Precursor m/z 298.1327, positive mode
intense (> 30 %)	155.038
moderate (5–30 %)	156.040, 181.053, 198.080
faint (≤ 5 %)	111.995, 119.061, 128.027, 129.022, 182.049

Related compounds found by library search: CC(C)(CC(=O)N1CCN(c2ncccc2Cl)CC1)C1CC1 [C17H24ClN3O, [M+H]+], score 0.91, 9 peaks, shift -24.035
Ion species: [M+H]+
exact_mass_neutral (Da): 297.1244
Which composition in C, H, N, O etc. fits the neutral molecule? C14H20ClN3O2
Which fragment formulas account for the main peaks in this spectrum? 198.080 C9H13ClN3+; 181.053 C9H10ClN2+; 155.038 C7H8ClN2+
Identify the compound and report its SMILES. OC(C(=O)N1CCN(c2ncccc2Cl)CC1)C(C)C
Instrument: Bruker timsTOF Pro 2
Which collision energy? 40 eV
Collision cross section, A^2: 164.0
